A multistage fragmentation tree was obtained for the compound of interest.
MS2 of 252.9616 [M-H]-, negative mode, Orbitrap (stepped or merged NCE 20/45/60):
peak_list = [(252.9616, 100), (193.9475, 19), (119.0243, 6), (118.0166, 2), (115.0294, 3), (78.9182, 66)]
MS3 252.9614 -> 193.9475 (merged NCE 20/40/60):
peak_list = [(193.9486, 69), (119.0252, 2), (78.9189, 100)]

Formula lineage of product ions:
C9H6BrN2O2- -(C2H3O2)-> C7H3BrN2-
Candidate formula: C9H7BrN2O2. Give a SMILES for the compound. COC(=O)c1cc(Br)c2cn[nH]c2c1.
